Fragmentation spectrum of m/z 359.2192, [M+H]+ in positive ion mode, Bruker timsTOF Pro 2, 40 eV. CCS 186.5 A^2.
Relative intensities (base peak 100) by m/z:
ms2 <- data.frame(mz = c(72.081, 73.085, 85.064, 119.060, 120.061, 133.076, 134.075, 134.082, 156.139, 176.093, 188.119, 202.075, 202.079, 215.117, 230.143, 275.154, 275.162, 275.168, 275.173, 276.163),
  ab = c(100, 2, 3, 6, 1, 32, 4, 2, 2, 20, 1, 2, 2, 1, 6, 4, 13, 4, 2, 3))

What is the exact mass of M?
358.2117
What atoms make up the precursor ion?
C18H27N6O2+
Assign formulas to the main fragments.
230.143 C12H16N5+; 72.081 C4H10N+
Peak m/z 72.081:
C4H10N+
Notable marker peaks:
72.081 = valine immonium
State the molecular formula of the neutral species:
C18H26N6O2
Annotated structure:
CC(C)CC(=O)NC(C(=O)Nc1cccc(-c2nnnn2C)c1)C(C)C
